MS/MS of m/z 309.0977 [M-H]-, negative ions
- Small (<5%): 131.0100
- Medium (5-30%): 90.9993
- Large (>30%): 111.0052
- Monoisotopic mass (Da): 310.1041
- Identify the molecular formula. C14H13F3N4O
- What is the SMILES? Cc1nnc(CNC(=O)c2cc(F)c(F)cc2F)n1C1CC1
- Instrument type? Bruker timsTOF Pro 2
- Collision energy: 60 eV
- Collision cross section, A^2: 167.5
